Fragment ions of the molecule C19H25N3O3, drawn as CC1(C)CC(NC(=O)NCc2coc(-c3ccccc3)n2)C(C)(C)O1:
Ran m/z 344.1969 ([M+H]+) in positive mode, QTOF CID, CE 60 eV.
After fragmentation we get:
77.0399	7	C6H5+
103.0551	100
109.1018	2	C8H13+
130.0660	13	C9H8N+
158.0609	3	C10H8NO+
